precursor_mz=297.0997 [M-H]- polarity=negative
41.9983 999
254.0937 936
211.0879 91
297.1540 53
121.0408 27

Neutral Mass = 298.1066
Formula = C15H14N4O3
Fragments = 254.0937 C14H12N3O2-, 211.0879 C13H11N2O-, 41.9983 CNO-
Smiles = NC(=O)c1cccc(C(=O)NC(C(N)=O)c2ccccc2)n1
Instrument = Orbitrap ID-X
Collision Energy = NCE 20%
